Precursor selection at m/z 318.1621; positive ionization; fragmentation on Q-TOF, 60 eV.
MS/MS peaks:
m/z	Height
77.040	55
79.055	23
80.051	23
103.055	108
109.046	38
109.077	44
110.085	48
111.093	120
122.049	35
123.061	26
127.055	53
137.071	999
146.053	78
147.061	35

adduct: [M+H]+
formula: C17H20FN3O2
smiles: Cc1nn(C)c(C)c1C(=O)N1CC(O)CC1c1ccc(F)cc1
